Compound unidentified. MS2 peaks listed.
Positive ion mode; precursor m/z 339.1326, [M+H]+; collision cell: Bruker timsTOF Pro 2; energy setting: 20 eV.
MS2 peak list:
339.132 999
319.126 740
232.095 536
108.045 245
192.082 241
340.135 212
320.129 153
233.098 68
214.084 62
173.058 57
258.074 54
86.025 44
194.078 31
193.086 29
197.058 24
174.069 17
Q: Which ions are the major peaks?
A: 319.126 C17H17F2N2O2+, 258.074 C12H11F3NO2+, 232.095 C11H13F3NO+, 214.084 C11H11F3N+, 192.082 C11H11FNO+, 173.058 C9H8F3+, 86.025 C3H4NO2+
Q: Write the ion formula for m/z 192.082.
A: C11H11FNO+
Q: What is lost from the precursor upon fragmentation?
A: FH (hydrogen fluoride) to 319.126
Q: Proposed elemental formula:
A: C17H17F3N2O2
Q: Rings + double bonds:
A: 9
Q: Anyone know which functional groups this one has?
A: amide; alcohol; benzene ring; pyrrolidine; trifluoromethyl
Q: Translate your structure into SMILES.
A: Cc1cc[nH]c1C(=O)N1CC(O)CC1c1ccccc1C(F)(F)F
Q: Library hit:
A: 1-(3-methyl-1H-pyrrole-2-carbonyl)-5-[2-(trifluoromethyl)phenyl]pyrrolidin-3-ol
